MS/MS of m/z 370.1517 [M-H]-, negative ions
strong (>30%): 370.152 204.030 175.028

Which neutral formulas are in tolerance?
C18H21N5O4 (-1.0 ppm), C13H30ClN5OS2 (+2.5 ppm), C15H22FN5O5 (-4.1 ppm), C11H18F5N9 (-4.2 ppm); 35 CHNOPSFCl formulas within 5 ppm
What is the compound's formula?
C18H21N5O4
Which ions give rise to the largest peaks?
204.030 C10H6NO4-; 175.028 C9H5NO3-
Substructure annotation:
amide; benzene ring; piperidine
Structure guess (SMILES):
O=C(NCC(=O)N1CCC(Cn2ccnn2)CC1)c1ccc2c(c1)OCO2
MS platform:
Orbitrap ID-X
Collision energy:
stepped or merged NCE 20/30/60
